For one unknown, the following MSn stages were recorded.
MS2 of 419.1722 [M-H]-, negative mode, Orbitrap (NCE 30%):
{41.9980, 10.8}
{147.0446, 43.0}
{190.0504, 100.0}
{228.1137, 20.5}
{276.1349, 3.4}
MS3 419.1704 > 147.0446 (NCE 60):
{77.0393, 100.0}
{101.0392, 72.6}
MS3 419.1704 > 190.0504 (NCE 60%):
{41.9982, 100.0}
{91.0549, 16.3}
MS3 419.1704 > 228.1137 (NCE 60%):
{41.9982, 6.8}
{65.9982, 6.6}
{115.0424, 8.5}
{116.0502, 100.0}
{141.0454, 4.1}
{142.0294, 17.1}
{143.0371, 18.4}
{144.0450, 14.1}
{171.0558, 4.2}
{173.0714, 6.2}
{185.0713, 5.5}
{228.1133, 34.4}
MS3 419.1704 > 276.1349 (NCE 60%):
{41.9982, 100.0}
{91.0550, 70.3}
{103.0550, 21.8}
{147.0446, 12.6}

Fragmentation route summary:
C23H23N4O4- -(C14H16N4O2)-> C9H7O2-
C23H23N4O4- -(C13H15N3O)-> C10H8NO3-
C23H23N4O4- -(C10H9NO3)-> C13H14N3O-
C23H23N4O4- -(C9H5NO)-> C14H18N3O3-
Anyone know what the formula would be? C23H24N4O4
Report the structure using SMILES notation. O=C(O)C(Cc1ccccc1)NC(=O)N1CCN(C(=O)c2c[nH]c3ccccc23)CC1
